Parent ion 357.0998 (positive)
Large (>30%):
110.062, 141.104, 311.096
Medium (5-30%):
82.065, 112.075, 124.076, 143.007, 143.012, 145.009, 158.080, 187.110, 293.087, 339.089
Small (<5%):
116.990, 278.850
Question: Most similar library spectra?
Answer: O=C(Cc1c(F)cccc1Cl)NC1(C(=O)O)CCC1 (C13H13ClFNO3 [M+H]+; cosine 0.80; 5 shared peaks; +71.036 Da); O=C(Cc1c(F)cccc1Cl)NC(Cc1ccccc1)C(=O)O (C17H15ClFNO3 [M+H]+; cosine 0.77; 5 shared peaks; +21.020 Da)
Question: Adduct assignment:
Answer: [M+H]+
Question: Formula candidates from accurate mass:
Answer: C16H18ClFN2O4 (-3.9 ppm), C17H16ClF3N2O (+6.2 ppm), C19H16O7 (+8.2 ppm); 114 CHNOPSFCl formulas within 10 ppm
Question: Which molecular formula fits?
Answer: C16H18ClFN2O4
Question: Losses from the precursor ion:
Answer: CH2O2 (formic acid (or H2O + CO)) to 311.096
Question: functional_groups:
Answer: carboxylic acid, amide, benzene ring, piperidine, aryl fluoride, aryl chloride
Question: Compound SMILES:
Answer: CNC(=O)C1CCC(C(=O)O)N(C(=O)Cc2ccc(Cl)c(F)c2)C1
Question: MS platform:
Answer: Bruker timsTOF Pro 2
Question: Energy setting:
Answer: stepped 20/40/60 eV
Question: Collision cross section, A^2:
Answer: 249.8
